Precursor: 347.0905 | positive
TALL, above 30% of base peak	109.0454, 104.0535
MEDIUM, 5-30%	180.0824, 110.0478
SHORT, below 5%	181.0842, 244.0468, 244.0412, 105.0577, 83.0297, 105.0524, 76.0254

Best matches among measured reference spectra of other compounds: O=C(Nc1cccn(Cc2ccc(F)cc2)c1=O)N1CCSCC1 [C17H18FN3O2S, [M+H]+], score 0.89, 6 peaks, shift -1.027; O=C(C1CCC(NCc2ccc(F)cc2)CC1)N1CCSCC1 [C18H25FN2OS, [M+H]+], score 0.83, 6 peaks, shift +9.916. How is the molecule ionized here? [M+H]+. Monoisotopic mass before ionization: 346.0821. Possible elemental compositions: C14H19FN2O3S2 (+3.2 ppm), C14H20ClN2O4P (-4.9 ppm), C16H17F3O3S (-5.3 ppm), C15H20Cl2N2O3 (-5.4 ppm), C8H20Cl2N8OS (-7.4 ppm); 106 CHNOPSFCl formulas within 10 ppm. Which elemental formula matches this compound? C14H19FN2O3S2. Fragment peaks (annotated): 180.0824 C10H11FNO+, 109.0454 C7H6F+, 104.0535 C4H10NS+. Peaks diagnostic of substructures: 109.0454 = fluorobenzyl. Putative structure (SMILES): O=C(Cc1ccc(F)cc1)NCCS(=O)(=O)N1CCSCC1. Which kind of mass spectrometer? Bruker timsTOF Pro 2. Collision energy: 40 eV. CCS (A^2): 178.7.
